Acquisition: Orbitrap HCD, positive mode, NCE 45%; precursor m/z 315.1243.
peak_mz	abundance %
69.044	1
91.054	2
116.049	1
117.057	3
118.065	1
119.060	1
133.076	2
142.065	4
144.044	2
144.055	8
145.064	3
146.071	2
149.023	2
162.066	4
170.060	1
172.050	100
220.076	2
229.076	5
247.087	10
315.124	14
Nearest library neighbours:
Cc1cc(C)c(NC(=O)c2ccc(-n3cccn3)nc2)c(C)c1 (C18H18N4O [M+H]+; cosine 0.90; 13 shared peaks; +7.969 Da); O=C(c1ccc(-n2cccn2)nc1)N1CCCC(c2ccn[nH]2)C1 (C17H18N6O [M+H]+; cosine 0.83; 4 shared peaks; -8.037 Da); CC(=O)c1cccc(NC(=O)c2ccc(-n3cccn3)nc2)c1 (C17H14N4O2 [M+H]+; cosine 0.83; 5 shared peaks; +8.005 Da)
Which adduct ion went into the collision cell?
[M+H]+
Top-ranked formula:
C19H14N4O
Calculated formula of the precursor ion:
C19H15N4O+
double_bond_equivalents:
15
functional_groups:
amide; benzene ring; pyridine; pyrazole
Structure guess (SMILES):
O=C(Nc1ccc2ccccc2c1)c1ccc(-n2cccn2)nc1
